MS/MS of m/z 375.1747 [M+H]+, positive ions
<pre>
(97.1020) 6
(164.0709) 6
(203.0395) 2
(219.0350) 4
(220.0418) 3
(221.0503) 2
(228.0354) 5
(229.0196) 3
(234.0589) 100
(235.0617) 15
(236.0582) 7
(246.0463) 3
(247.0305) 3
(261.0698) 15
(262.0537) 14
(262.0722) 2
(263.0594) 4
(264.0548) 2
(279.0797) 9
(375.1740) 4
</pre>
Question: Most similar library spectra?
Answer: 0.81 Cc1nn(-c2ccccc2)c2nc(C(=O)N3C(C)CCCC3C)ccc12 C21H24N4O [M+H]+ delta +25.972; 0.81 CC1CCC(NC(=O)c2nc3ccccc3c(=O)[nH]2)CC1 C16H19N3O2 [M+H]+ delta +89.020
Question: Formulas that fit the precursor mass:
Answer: C20H24ClFN4 (+0.2 ppm), C10H27N6O7P (-1.2 ppm), C20H26N2O3S (+2.7 ppm), C20H29ClF2S (+7.4 ppm), C19H25F3O4 (-8.2 ppm); 89 CHNOPSFCl formulas within 10 ppm
Question: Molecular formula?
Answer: C20H26N2O3S
Question: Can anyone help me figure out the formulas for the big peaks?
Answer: 262.0537 C13H12NO3S+; 261.0698 C13H13N2O2S+; 234.0589 C12H12NO2S+
Question: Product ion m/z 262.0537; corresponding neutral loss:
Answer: C7H15N
Question: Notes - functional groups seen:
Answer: amide, methoxy, benzene ring, thiazole
Question: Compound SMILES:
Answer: C1(C)CCC(NC(=O)Cc2csc(-c3cccc(OC)c3OC)n2)CC1
Question: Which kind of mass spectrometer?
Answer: Bruker timsTOF Pro 2
Question: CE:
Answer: 40 eV
Question: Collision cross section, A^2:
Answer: 196.1
